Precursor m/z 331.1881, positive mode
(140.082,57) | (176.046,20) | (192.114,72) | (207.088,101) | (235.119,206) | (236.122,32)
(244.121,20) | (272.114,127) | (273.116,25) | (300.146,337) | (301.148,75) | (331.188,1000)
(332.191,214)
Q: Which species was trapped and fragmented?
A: [M+H]+
Q: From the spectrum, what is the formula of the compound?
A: C16H22N6O2
Q: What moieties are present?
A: lactam; pyrazole; pyrimidine
Q: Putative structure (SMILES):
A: c1c(NC2CC(=O)N(C)C2c2cnn(C)c2C)ncnc1OCC
Q: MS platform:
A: Bruker timsTOF Pro 2
Q: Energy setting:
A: 20 eV
Q: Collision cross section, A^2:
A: 178.3
